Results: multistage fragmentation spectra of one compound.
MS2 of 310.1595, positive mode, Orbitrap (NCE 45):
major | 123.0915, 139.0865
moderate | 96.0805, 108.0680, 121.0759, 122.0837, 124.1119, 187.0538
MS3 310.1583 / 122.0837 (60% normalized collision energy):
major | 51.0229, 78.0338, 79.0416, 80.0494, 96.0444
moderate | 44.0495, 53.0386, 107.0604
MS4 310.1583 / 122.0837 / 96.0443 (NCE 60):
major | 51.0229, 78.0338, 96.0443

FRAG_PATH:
C15H24N3O2S+, minus C8H14NO2S gives C7H10N2+
adduct	[M+H]+
formula	C15H23N3O2S
smiles	CN(C)c1ccc(S(=O)(=O)N2CCCC2C2CCC2)cn1
